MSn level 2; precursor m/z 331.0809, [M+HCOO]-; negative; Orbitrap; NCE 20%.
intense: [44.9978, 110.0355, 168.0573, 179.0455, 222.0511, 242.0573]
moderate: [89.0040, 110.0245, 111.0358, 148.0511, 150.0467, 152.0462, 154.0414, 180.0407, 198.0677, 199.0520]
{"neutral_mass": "286.0826", "precursor_ion": "C10H12FN6O6-", "fragments": "222.0511 C9H8N3O4-; 168.0573 C7H7FN3O-; 110.0355 C4H4N3O-", "formula": "C9H11FN6O4", "rdbe": "7", "groups": "alcohol; pyrimidine", "name": "Azvudine", "smiles": "[N-]=[N+]=NC1(CO)OC(n2ccc(N)nc2=O)C(F)C1O"}
